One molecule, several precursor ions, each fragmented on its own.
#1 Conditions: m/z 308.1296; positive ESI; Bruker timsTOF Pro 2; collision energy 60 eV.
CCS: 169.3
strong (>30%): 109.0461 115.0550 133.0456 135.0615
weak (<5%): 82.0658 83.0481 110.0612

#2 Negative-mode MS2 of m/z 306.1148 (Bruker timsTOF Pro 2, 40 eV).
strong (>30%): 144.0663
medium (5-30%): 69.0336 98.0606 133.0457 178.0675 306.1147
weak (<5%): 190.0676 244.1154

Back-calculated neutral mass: 307.1223 from 308.1296 as [M+H]+; 307.1221 from 306.1148 as [M-H]-.
formula	C16H18FNO4
fragments	from the [M+H]+ precursor, 135.0615 C9H8F+, 133.0456 C9H6F+, 109.0461 C7H6F+, 83.0481 C5H7O+
smiles	O=C(C1CCc2cc(F)ccc21)N1CCC(O)(C(=O)O)CC1
